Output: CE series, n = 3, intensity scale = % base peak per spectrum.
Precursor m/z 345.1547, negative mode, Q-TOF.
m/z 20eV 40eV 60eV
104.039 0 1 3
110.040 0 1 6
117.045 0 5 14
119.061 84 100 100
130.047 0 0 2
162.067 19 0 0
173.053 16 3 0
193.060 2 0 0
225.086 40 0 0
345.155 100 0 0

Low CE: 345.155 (C15H20F3N4O2-) most intense. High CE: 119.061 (C7H7N2-) most intense.
adduct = [M-H]-
formula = C15H21F3N4O2
smiles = COC1(C(F)(F)F)CCN(C(=O)NC2CCCc3cn[nH]c32)CC1
